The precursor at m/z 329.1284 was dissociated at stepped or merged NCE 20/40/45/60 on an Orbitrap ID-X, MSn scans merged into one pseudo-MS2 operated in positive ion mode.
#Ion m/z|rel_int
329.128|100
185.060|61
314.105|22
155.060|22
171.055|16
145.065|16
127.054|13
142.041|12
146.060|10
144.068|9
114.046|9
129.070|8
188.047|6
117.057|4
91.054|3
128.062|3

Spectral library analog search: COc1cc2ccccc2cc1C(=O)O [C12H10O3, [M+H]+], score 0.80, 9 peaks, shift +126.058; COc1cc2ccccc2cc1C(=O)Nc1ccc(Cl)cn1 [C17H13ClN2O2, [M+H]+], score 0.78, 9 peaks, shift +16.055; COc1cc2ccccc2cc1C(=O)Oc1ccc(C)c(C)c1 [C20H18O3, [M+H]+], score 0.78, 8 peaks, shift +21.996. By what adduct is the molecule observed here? [M+H]+. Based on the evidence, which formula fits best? C21H16N2O2. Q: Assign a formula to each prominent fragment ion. 314.105 C20H14N2O2+, 185.060 C12H9O2+, 171.055 C10H7N2O+, 155.060 C10H7N2+, 145.065 C10H9O+, 144.068 C9H8N2+, 142.041 C10H6O+, 127.054 C10H7+. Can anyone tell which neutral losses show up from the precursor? CH3 (a methyl radical) to 314.105. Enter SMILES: c1c(OC)c(C(=O)Nc2cccc3ncccc23)cc2ccccc12.
